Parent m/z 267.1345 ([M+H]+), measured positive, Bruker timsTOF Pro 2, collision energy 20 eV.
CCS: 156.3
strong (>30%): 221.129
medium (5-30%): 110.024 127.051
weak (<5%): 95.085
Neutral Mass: 266.1267
Precursor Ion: C13H19N2O4+
Fragments: 221.129 C12H17N2O2+; 127.051 C5H7N2O2+; 110.024 C5H4NO2+; 95.085 C7H11+
Neutral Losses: CH2O2 (formic acid (or H2O + CO)) to 221.129
Formula: C13H18N2O4
Rdbe: 6
Groups: carboxylic acid; amide
Smiles: Cc1ocnc1C(=O)NC1(C(=O)O)CCC(C)CC1
